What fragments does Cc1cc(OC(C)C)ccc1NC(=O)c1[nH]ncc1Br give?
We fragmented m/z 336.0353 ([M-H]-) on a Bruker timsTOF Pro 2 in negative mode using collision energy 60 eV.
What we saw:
+++ [over 30%]: 78.918	117.930
++ [5 to 30%]: 116.922	144.940	171.927
+ [up to 5%]: 143.933	169.042	170.049
Ion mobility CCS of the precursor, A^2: 177.7
